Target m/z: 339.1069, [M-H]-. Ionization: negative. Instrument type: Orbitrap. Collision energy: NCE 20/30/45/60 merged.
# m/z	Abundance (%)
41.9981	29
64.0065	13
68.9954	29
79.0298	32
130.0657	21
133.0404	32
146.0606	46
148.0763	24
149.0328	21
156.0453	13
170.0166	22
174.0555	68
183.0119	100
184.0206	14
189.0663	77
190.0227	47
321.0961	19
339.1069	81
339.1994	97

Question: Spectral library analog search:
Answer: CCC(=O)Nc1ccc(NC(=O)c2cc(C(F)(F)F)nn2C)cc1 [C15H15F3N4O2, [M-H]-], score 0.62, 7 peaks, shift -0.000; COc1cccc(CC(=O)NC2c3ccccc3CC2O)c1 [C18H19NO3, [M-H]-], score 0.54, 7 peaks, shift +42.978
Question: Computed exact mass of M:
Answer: 340.1147
Question: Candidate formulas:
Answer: C11H20F4O7 (-1.0 ppm), C15H15F3N4O2 (-1.6 ppm), C12H21F5O3S (+3.0 ppm), C9H21Cl2F3N6 (-4.4 ppm); 41 CHNOPSFCl formulas within 5 ppm
Question: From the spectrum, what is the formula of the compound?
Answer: C15H15F3N4O2
Question: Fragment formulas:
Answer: 189.0663 C10H9N2O2-; 174.0555 C10H8NO2-; 146.0606 C9H8NO-
Question: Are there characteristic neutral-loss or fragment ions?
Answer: 41.9981 = cyanate
Question: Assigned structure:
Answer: O=C(Nc1cnn(CC(F)(F)F)c1)NC1c2ccccc2CC1O
